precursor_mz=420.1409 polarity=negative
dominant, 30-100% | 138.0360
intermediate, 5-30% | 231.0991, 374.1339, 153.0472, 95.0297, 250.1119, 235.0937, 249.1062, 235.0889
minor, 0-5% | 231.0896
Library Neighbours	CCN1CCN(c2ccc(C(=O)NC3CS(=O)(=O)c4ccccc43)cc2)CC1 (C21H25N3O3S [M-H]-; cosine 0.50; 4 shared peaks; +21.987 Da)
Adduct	[M+HCOO]-
Neutral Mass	375.1417
Formula	C19H22FN3O2S
Neutral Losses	CH2O2 (formic acid from the adduct) to 374.1339
Smiles	C(=O)(c1ccc(F)cc1)N1CCC(C(=O)NCCc2csc(C)n2)CC1
Instrument	Bruker timsTOF Pro 2
Collision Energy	40 eV
Ccs	215.8
